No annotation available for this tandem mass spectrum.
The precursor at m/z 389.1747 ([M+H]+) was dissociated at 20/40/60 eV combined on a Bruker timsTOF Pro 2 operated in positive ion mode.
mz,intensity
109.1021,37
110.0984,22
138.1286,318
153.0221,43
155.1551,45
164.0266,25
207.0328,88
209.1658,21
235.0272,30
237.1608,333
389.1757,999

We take [M+H]+, so the intact neutral weighs 389.1747 - 1.0073 = 388.1674 Da.
Formula: C20H25ClN4O2, +2.1 ppm, RDBE 10 (one of 107 candidates at 10 ppm).
Interpreting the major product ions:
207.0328 C10H8ClN2O+, loss of C10H18N2O
155.1551 C9H19N2+, loss of C11H7ClN2O2
153.0221 C7H6ClN2+, loss of C13H20N2O2
138.1286 C9H16N+, loss of C11H10ClN3O2
109.1021 C8H13+, loss of C12H13ClN4O2
Compound: O=C(CCc1nc(-c2ccc(Cl)cc2)no1)N1CCC2(CCNCC2)CC1; Formula: C20H25ClN4O2
